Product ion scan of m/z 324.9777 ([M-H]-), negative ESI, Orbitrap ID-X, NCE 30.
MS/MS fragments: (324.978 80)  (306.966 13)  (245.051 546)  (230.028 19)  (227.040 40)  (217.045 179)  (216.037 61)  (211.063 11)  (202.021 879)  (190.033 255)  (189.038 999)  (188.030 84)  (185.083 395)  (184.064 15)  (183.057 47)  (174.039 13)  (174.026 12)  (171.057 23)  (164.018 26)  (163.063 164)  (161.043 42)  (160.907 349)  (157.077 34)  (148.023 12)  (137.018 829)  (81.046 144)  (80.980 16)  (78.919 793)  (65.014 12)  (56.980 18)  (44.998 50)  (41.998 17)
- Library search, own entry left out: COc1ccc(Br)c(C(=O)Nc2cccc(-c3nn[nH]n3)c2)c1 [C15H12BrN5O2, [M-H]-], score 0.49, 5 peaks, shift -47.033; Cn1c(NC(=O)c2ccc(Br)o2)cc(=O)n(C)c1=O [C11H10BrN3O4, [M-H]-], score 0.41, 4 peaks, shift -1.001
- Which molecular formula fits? C11H11BrN4OS
- Assigned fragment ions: 245.051 C11H9N4OS-; 227.040 C11H7N4S-; 163.063 C7H7N4O-; 160.907 C4H2BrS-; 137.018 C6H5N2S-; 81.046 C4H5N2-; 78.919 Br-
- Indicative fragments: 78.919 = bromide
- Report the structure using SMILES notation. CC(=NNC(=O)c1cc(C)[nH]n1)c1ccc(Br)s1
